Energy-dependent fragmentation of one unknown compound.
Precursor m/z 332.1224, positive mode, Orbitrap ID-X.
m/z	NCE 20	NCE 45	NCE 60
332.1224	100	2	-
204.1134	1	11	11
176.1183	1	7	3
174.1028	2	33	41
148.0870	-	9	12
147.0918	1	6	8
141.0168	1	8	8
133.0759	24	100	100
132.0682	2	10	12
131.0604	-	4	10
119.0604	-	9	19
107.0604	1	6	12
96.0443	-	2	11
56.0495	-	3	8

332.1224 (C17H19FN3OS+) dominates at low energy and 133.0759 (C8H9N2+) at high energy.
Adduct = [M+H]+
Fragments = 204.1134 C11H14N3O+, 174.1028 C10H12N3+, 148.0870 C8H10N3+, 133.0759 C8H9N2+, 132.0682 C8H8N2+, 119.0604 C7H7N2+, 107.0604 C6H7N2+, 96.0443 C5H6NO+
Formula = C17H18FN3OS
Smiles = CN(C(=O)CSc1ccc(F)cc1)C1CN(c2ccccn2)C1
